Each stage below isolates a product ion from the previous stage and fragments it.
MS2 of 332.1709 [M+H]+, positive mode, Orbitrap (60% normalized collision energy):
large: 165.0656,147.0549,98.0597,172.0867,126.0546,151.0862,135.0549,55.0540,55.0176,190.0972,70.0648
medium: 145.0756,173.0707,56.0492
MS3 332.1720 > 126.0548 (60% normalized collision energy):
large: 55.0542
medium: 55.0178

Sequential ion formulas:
C16H22N5O3+ -(C10H14N4O)-> C6H8NO2+
Q: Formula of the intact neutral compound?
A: C16H21N5O3
Q: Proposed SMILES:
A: NC(=O)c1cccnc1N1CCN(C(=O)C2CCNC(=O)C2)CC1
